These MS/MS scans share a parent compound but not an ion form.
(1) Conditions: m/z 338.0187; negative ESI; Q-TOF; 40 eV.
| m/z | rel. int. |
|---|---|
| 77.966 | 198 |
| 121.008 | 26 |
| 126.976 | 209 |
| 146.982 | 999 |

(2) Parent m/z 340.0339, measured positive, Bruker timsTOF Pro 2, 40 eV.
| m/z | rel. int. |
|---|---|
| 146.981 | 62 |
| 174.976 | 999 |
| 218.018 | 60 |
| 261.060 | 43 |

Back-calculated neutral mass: 339.0260 from 338.0187 as [M-H]-; 339.0266 from 340.0339 as [M+H]+.
Molecular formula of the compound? C11H12ClF2N3O3S
Major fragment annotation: from the [M+H]+ precursor, 261.060 C11H12ClF2N2O+, 174.976 C7H2ClF2O+, 146.981 C6H2ClF2+
SMILES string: NS(=O)(=O)N1CCN(C(=O)c2cc(F)c(Cl)cc2F)CC1
